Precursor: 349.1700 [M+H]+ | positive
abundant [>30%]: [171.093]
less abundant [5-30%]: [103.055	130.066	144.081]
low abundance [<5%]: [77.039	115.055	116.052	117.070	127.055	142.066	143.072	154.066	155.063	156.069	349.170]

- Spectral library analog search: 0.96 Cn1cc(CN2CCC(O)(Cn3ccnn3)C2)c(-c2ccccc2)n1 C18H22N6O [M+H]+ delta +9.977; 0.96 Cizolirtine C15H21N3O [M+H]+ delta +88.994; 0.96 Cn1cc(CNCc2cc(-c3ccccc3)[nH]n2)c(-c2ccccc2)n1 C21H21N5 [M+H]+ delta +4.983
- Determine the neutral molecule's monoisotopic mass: 348.1620
- Determine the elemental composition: C17H24N4O2S
- What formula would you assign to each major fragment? 171.093 C11H11N2+, 154.066 C11H8N+
- What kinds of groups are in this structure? tertiary amine; sulfonamide; benzene ring; piperidine; pyrazole
- Connectivity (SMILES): Cn1cc(CN2CCC(NS(C)(=O)=O)CC2)c(-c2ccccc2)n1
- Instrument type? Bruker timsTOF Pro 2
- CE: 20/40/60 eV combined
- CCS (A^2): 182.5
